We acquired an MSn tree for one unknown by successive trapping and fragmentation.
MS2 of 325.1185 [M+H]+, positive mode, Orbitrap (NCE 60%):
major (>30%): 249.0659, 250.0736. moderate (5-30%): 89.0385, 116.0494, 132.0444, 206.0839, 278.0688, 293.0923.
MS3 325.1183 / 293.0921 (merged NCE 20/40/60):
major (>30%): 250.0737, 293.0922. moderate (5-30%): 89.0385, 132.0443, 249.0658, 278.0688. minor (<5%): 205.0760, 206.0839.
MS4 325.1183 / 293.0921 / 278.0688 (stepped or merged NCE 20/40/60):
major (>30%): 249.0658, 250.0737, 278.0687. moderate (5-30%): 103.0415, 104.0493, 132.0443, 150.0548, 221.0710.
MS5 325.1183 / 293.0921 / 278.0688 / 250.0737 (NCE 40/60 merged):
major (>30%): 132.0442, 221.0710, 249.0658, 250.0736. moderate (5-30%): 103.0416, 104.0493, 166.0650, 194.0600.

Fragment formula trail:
C18H17N2O4+, minus CH4O gives C17H13N2O3+, minus CH3 gives C16H10N2O3+, minus CO gives C15H10N2O2+
{"formula": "C18H16N2O4", "smiles": "COC(=O)c1ncn(-c2ccc(OC)cc2)c1-c1ccccc1O"}
